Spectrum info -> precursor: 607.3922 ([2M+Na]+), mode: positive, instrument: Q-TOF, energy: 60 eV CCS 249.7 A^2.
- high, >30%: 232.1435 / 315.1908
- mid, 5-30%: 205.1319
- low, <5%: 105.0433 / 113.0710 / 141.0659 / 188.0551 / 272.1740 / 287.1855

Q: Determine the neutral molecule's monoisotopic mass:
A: 292.2012
Q: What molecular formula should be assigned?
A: C14H24N6O
Q: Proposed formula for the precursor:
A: C28H48N12NaO2+
Q: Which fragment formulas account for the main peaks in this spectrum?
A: 315.1908 C14H24N6NaO+; 205.1319 C10H18N2NaO+; 188.0551 C6H7N5NaO+
Q: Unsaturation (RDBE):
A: 6
Q: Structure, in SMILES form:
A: CC1CCCC(C)C1NC(=O)NCc1nnnn1C1CC1
